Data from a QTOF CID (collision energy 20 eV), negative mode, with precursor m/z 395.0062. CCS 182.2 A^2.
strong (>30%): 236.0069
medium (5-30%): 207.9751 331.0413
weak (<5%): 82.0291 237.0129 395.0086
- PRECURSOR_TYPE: [M-H]-
- what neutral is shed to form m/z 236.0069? C5H5NO3S
- Give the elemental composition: C16H17BrN2O3S
- What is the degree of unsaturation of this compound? 9
- Substructures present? aniline nitrogen; sulfonamide; benzene ring; aryl bromide
- Top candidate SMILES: c1c(Br)ccc2c1C1(CCC1)CN2S(=O)(=O)Cc1cc(C)on1
